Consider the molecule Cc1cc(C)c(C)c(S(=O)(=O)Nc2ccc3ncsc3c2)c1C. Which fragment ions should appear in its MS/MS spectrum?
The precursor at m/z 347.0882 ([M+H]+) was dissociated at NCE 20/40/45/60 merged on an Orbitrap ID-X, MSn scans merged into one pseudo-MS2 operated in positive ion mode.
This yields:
**tall (> 30 %)** 96.0027 123.0136 150.0245 [C7H6N2S+] 347.0883 [C17H19N2O2S2+]
**medium (5–30 %)** 69.9871 79.0416 94.9949 149.0168 [C7H5N2S+]
**short (≤ 5 %)** 52.0307 64.0307 68.9792 122.0058
